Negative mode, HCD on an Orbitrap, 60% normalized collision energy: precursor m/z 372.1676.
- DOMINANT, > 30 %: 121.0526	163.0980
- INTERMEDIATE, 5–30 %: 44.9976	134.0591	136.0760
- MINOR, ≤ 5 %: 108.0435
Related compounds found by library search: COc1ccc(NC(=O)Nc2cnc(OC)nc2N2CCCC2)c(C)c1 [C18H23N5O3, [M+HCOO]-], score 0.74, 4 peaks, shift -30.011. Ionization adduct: [M+HCOO]-. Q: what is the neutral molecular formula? C17H21N5O2. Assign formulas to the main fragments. 121.0526 C5H5N4-, 108.0435 C4H4N4-. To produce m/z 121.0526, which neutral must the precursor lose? C13H17NO4. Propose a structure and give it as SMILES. COc1ccc(C)cc1NC(=O)Nc1cnc(N2CCCC2)nc1.
